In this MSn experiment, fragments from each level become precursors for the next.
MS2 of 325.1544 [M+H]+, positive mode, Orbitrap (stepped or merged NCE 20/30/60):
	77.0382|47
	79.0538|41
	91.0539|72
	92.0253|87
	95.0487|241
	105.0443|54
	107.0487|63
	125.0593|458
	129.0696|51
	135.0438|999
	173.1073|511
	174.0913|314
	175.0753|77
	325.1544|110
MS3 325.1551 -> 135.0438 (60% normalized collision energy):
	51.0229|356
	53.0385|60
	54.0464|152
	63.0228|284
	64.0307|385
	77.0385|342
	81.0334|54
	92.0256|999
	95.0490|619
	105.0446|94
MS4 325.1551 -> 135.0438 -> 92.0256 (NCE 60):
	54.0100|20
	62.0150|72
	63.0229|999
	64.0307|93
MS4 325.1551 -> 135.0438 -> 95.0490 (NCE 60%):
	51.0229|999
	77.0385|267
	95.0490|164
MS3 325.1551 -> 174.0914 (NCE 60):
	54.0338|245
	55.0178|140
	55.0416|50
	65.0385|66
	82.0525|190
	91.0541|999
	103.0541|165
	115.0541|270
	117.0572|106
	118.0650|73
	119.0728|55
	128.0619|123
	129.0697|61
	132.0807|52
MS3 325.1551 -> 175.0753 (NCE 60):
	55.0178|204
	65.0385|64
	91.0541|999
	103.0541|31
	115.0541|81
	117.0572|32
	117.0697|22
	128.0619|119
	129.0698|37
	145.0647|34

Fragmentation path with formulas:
C19H21N2O3+ -(C11H14N2O)-> C8H7O2+ -(C2H3O)-> C6H4O+
C19H21N2O3+ -(C11H14N2O)-> C8H7O2+ -(C2O)-> C6H7O+
C19H21N2O3+ -(C8H9NO2)-> C11H12NO+
C19H21N2O3+ -(C8H10N2O)-> C11H11O2+
FORMULA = C19H20N2O3
SMILES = COc1cccc(C(=O)NC2CCC(=O)NC2c2ccccc2)c1
NAME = rac-3-methoxy-N-[(2R,3S)-6-oxo-2-phenylpiperidin-3-yl]benzamide
